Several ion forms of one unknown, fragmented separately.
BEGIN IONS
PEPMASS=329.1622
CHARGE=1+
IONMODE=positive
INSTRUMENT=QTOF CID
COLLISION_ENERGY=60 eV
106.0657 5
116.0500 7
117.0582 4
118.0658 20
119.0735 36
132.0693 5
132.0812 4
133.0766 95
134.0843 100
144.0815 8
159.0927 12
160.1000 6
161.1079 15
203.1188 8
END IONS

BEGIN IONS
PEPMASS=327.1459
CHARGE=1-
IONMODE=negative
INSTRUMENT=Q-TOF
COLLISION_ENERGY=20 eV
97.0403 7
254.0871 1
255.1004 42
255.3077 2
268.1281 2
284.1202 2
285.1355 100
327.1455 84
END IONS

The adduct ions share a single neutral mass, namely 328.1549 from 329.1622 as [M+H]+; 328.1532 from 327.1459 as [M-H]-.
{"formula": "C17H20N4O3", "fragments": "from the [M-H]- precursor, 285.1355 C15H17N4O2-, 97.0403 C4H5N2O-", "smiles": "CC(=O)N1CCc2cc(NC(C)C(=O)Nc3cc(C)on3)ccc21", "name": "2-[(1-acetyl-2,3-dihydro-1H-indol-5-yl)amino]-N-(5-methyl-1,2-oxazol-3-yl)propanamide"}
